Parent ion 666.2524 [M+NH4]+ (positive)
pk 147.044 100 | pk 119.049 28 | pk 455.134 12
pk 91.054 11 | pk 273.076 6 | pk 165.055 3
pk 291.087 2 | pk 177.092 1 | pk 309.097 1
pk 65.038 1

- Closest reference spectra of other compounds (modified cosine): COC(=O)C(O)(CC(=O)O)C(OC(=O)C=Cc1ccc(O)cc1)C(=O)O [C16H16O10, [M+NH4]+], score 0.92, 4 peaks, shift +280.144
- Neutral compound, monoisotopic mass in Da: 648.2207
- Formula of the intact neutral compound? C35H36O12
- Structural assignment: CC1CC(OC2OC(COC(=O)C=Cc3ccc(O)cc3)C(OC(=O)C=Cc3ccc(O)cc3)C(O)C2O)Cc2cc(O)cc(O)c21
- Assigned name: feroxin B
- MS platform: Orbitrap ID-X
- CE: NCE 15/20/60 merged
